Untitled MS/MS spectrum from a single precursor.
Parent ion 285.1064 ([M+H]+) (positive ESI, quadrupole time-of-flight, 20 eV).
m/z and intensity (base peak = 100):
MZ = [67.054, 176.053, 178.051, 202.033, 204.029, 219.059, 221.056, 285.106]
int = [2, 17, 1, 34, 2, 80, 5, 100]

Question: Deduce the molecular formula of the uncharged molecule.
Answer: C16H16N2OS
Question: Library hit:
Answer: N-(cyclopent-3-en-1-yl)-4-(2-methyl-1,3-thiazol-4-yl)benzamide
Question: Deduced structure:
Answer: Cc1nc(-c2ccc(C(=O)NC3CC=CC3)cc2)cs1
